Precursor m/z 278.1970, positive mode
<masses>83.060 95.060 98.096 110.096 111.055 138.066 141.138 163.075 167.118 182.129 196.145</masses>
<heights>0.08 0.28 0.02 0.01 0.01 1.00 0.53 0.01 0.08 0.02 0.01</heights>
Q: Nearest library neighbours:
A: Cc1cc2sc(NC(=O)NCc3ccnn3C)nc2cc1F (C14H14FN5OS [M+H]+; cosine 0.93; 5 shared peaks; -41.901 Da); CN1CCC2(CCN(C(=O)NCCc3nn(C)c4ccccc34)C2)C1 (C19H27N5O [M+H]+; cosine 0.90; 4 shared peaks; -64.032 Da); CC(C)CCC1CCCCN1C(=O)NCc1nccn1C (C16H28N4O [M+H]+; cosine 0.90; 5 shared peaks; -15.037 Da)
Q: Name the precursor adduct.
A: [M+H]+
Q: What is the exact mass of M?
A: 277.1903
Q: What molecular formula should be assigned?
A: C14H23N5O
Q: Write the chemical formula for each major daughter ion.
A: 167.118 C9H15N2O+, 141.138 C8H17N2+, 138.066 C6H8N3O+, 95.060 C5H7N2+, 83.060 C4H7N2+
Q: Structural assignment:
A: CN1CC2CCCN(C(=O)NCc3cncn3C)C2C1
Q: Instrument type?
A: Orbitrap ID-X
Q: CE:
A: NCE 30%
